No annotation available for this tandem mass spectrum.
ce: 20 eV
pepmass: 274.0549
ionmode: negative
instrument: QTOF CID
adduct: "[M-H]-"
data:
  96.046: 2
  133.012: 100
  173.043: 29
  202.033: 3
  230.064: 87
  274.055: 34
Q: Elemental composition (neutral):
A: C14H13NO3S
Q: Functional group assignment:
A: carboxylic acid; amide; benzene ring; pyrrolidine; thiophene
Q: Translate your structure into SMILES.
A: O=C(O)C1CCCN1C(=O)c1cc2ccccc2s1
